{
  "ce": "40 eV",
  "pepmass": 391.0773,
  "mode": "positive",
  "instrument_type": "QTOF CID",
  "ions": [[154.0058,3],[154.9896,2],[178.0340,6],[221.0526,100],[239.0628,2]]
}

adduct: [M+H]+
formula: C18H13ClF2N4O2
rdbe: 13
smiles: n1(-c2ccc(F)cc2F)nc(C(=O)Nc2ccc(C(N)=O)c(Cl)c2)cc1C
